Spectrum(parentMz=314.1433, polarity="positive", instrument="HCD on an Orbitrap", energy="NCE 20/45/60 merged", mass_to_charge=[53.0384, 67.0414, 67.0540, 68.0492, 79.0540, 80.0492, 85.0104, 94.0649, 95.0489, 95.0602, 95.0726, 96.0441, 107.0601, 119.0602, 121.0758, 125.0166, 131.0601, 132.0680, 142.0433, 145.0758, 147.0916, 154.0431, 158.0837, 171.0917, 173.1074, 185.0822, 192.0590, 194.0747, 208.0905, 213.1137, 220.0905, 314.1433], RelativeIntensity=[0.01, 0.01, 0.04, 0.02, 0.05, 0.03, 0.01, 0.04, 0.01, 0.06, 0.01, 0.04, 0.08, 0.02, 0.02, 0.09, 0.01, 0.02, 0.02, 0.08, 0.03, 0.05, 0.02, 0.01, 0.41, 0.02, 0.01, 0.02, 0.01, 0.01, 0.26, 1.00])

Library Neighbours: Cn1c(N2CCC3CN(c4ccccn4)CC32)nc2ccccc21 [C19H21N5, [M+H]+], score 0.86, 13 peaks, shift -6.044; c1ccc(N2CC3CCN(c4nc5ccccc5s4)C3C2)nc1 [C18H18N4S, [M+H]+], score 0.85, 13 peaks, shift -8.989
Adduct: [M+H]+
Candidate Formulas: C16H19N5S (-0.3 ppm), C15H23NO4S (+4.0 ppm), C18H20ClN3 (+4.6 ppm), C13H25F2NOS2 (+4.7 ppm); 17 CHNOPSFCl formulas within 5 ppm
Formula: C16H19N5S
Smiles: c1ccc(N2CC3CCN(c4nnc(C5CC5)s4)C3C2)nc1
